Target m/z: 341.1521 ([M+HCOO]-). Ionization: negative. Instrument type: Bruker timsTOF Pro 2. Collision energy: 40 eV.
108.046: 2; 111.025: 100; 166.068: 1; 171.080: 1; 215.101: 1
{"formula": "C15H21FN2O3", "smiles": "CC(COc1ccc(F)cc1)NC(=O)NC1CCOC1C"}
